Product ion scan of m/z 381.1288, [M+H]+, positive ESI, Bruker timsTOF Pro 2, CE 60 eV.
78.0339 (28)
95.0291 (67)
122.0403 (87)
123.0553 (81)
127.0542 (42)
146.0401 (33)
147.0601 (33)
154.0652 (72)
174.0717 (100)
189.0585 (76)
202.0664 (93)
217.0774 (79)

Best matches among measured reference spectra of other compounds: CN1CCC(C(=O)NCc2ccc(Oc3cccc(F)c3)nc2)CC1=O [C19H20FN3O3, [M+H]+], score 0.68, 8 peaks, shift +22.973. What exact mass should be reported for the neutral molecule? 380.1206. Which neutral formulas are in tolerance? C18H21FN2O4S (+2.4 ppm), C11H25ClN2O10 (+4.6 ppm), C9H20F3N6O5P (+8.0 ppm); 144 CHNOPSFCl formulas within 10 ppm. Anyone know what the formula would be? C18H21FN2O4S. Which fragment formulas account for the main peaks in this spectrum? 202.0664 C12H9FNO+; 174.0717 C11H9FN+; 123.0553 C6H7N2O+. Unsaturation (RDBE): 9. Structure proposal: O=S(=O)(CCC1CCCO1)NCc1ccc(Oc2cccc(F)c2)nc1. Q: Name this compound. N-{[6-(3-fluorophenoxy)pyridin-3-yl]methyl}-2-(oxolan-2-yl)ethane-1-sulfonamide.
